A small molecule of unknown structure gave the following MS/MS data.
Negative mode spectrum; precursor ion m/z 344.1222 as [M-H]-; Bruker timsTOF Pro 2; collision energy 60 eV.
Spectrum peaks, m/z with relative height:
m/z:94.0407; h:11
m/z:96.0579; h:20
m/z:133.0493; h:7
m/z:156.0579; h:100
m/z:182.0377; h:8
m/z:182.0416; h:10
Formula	C18H17F2N3O2
Smiles	n1(C(F)F)ccnc1CNC(=O)Cc1cccc2ccc(OC)cc12
